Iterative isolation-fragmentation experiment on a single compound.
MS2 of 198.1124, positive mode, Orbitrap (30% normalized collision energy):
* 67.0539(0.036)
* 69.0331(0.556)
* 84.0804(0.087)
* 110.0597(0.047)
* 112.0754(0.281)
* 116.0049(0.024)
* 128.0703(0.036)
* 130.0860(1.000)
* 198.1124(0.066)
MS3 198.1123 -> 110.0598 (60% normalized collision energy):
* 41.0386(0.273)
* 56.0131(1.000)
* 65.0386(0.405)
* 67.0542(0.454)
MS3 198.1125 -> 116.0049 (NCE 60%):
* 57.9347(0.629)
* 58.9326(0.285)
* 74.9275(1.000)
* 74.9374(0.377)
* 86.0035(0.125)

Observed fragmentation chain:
C10H16NO3+ -(C4H8O2)-> C6H8NO+
{"adduct": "[M+H]+", "formula": "C10H15NO3", "smiles": "C(=O)(C1CC1)N1CCC(C(=O)O)CC1"}
